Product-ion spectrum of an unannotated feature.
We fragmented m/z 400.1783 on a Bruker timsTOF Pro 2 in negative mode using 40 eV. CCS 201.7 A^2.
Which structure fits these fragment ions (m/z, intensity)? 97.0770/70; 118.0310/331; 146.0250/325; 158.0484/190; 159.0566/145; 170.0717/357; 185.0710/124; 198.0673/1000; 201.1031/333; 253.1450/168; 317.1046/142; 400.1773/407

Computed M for [M-H]-: 400.1783 + 1.0073 = 401.1856
Elemental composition C23H23N5O2 (+1.0 ppm, RDBE 15), picked from 82 formulas within 10 ppm.
Major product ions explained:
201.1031 C12H13N2O-, loss of C11H9N3O
198.0673 C11H8N3O-, loss of C12H14N2O
185.0710 C11H9N2O-, loss of C12H13N3O
170.0717 C10H8N3-, loss of C13H14N2O2
118.0310 C7H4NO-, loss of C16H18N4O
97.0770 C5H9N2-, loss of C18H13N3O2
Likely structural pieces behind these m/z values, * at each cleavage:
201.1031 *c1ccccc1-c1nc(C(C)(C)C)no1
198.0673 *C(=O)Nc1cccc(-c2nccn2C)c1
170.0717 *Nc1cccc(-c2nccn2C)c1
All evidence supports C23H23N5O2 with the connectivity CC(C)(C)c1noc(-c2ccccc2C(=O)Nc2cccc(-c3nccn3C)c2)n1.
